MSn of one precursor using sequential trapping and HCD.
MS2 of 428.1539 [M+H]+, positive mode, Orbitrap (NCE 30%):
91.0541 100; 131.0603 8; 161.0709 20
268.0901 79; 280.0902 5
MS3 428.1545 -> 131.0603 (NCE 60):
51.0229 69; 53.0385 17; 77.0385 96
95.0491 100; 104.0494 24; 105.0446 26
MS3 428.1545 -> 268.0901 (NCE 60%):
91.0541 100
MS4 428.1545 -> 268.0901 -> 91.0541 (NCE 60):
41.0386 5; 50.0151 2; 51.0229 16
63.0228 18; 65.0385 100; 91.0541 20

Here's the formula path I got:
C24H22N5OS+ -(C16H15N3OS)-> C8H7N2+
C24H22N5OS+ -(C9H8N2O)-> C15H14N3S+ -(C8H7N3S)-> C7H7+
Q: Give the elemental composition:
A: C24H21N5OS
Q: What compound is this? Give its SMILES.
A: Cc1[nH]c(=O)c(C#N)c(C)c1CSc1nnc(-c2ccccc2)n1Cc1ccccc1
